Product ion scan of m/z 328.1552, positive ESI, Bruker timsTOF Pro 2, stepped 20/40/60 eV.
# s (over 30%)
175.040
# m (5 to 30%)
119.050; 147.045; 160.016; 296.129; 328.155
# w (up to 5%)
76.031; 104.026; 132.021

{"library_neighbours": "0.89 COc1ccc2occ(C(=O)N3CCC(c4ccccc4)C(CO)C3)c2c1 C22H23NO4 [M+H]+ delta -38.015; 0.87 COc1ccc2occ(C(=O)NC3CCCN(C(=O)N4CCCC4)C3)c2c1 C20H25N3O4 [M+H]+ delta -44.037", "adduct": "[M+H]+", "candidate_formulas": "C19H21NO4 (+2.6 ppm), C14H22ClN5O2 (+5.3 ppm), C13H22N5O3P (+5.8 ppm), C10H20F3N7S (+8.0 ppm), C12H26NO7P (+9.9 ppm); 39 CHNOPSFCl formulas within 10 ppm", "formula": "C19H21NO4", "rdbe": "10", "smiles": "COc1ccc2occ(C(=O)N3CC4CC5CC4C3C5OC)c2c1", "name": "2-methoxy-4-(5-methoxy-1-benzofuran-3-carbonyl)-4-azatricyclo[4.2.1.0,3,7]nonane"}
